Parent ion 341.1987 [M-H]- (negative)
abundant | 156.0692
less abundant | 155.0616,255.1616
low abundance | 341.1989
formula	C19H26N4O2
precursor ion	C19H25N4O2-
smiles	CC(C)OC(=O)N1CCC(NC(c2ccccc2)c2ncc[nH]2)CC1
instrument	Bruker timsTOF Pro 2
collision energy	40 eV
ccs	194.6
